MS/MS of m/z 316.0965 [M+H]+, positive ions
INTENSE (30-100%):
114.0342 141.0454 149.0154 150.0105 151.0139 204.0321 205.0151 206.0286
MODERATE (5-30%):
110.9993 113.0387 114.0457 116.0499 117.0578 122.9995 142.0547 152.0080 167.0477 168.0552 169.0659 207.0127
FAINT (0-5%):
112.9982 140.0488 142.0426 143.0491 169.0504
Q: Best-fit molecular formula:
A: C15H14ClN5O
Q: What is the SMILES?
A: O=C(NCCn1ccnc1)c1cc(-c2ccccc2Cl)[nH]n1
Q: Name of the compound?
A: 5-(2-chlorophenyl)-N-[2-(1H-imidazol-1-yl)ethyl]-1H-pyrazole-3-carboxamide
Q: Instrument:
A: Bruker timsTOF Pro 2
Q: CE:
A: 60 eV
Q: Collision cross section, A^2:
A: 177.9
